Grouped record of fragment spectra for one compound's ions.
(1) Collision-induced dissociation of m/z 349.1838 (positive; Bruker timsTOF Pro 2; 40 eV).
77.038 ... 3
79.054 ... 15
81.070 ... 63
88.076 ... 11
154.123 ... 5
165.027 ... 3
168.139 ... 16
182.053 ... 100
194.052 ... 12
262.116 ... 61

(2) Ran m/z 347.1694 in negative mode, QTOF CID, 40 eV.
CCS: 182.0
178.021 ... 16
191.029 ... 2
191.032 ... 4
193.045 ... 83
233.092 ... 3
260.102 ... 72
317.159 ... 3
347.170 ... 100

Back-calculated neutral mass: 348.1765 from 349.1838 as [M+H]+, 348.1767 from 347.1694 as [M-H]-.
Question: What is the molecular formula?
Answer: C18H22F2N4O
Question: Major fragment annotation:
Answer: from the [M-H]- precursor, 260.102 C14H12F2N3-; 178.021 C8H2F2N3-
Question: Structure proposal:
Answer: Fc1cc2ncnc(NCC3(N4CCOCC4)CCCC3)c2cc1F
